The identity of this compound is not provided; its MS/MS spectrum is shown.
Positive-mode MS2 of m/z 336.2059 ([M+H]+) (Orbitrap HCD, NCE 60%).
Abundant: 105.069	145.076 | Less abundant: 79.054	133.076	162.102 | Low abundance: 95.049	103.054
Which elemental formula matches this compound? C21H25N3O
SMILES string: CC(C)C(=O)NCCc1nc2ccccc2n1C(C)c1ccccc1
